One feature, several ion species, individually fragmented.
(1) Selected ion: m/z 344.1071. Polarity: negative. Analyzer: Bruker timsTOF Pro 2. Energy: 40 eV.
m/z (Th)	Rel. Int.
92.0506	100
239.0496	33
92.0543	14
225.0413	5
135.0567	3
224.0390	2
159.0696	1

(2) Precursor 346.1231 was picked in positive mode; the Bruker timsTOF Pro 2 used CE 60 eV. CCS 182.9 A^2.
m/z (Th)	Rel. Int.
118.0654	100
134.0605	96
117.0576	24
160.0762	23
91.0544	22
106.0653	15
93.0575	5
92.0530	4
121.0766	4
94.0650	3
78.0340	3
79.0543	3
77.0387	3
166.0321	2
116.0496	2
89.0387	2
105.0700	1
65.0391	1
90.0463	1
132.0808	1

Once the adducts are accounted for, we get 345.1144 from 344.1071 as [M-H]-; 345.1158 from 346.1231 as [M+H]+.
1. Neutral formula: C17H19N3O3S
2. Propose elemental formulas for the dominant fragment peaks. from the [M+H]+ precursor, 160.0762 C10H10NO+; 134.0605 C8H8NO+; 118.0654 C8H8N+; 117.0576 C8H7N+; 91.0544 C7H7+
3. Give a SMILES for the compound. S(=O)(=O)(NCCc1ccccn1)c1ccc2c(c1)CCN2C(C)=O
